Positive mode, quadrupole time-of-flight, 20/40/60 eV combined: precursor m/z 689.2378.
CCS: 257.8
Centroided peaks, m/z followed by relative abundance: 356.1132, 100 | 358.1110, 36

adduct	[2M+Na]+
formula	C17H20ClN3O2
precursor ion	C34H40Cl2N6NaO4+
